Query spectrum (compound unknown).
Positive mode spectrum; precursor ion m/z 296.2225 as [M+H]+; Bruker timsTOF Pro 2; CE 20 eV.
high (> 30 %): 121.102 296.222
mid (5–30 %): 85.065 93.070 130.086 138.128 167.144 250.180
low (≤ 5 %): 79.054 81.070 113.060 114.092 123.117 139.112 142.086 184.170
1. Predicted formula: C17H29NO3
2. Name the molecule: N-{3-ethoxyspiro[3.5]nonan-1-yl}oxane-4-carboxamide
3. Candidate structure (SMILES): CCOC1CC(NC(=O)C2CCOCC2)C12CCCCC2
